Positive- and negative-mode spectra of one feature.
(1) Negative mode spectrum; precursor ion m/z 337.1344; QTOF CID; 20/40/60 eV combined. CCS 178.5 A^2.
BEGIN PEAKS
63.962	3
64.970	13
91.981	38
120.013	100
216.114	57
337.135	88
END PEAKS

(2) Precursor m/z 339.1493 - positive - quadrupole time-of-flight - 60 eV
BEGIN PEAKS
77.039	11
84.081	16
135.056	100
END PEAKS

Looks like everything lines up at 338.1417 from 337.1344 as [M-H]-; 338.1420 from 339.1493 as [M+H]+ neutral.
Question: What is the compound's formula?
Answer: C15H22N4O3S
Question: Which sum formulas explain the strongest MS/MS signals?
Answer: from the [M+H]+ precursor, 135.056 C7H7N2O+, 84.081 C5H10N+, 77.039 C6H5+
Question: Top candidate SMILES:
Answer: O=C(c1n[nH]c2c1CCC2)N1CCCC(N2CCCS2(=O)=O)C1
